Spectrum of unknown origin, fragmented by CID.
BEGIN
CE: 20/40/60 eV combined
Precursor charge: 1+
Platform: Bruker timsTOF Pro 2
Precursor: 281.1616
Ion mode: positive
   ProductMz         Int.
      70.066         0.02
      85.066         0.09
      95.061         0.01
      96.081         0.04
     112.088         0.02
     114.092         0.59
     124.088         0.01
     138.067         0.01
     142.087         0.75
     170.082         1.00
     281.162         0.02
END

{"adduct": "[M+H]+", "neutral_mass": "280.1535", "formula": "C13H20N4O3", "rdbe": "6", "groups": "amide; lactam; alcohol; pyrazole", "smiles": "Cc1c(NC(=O)CN2CCCCC(O)C2=O)cnn1C"}
